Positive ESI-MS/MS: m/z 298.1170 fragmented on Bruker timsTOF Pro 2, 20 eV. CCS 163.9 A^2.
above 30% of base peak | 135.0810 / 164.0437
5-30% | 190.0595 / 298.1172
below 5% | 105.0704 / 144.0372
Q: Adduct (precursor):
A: [M+H]+
Q: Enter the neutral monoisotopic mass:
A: 297.1089
Q: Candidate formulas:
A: C14H14F3N3O (+2.8 ppm), C8H16FN5O6 (+4.2 ppm), C14H17F2N3S (-4.7 ppm), C11H21ClFN3OS (+6.5 ppm), C9H15N9OS (-7.8 ppm); 33 CHNOPSFCl formulas within 10 ppm
Q: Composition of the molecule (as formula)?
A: C14H14F3N3O
Q: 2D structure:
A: COc1cccc(C(C)Nc2nccc(C(F)(F)F)n2)c1
